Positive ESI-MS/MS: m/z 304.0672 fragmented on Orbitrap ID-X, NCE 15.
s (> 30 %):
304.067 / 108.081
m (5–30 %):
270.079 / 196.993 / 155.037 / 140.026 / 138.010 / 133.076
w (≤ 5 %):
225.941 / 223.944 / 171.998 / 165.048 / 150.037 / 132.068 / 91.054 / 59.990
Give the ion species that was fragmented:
[M+H]+
Formula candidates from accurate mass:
C12H17NO4S2 (+0.1 ppm), C15H14ClN3S (+0.8 ppm), C10H11F2N5O2S (-0.8 ppm), C12H9N5O5 (-1.5 ppm), C13H10FN5OS (+3.0 ppm); 25 CHNOPSFCl formulas within 5 ppm
Identify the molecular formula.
C15H14ClN3S
How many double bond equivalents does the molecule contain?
10
Deduced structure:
Cc1ccc(NC(=S)NN=Cc2ccccc2Cl)cc1
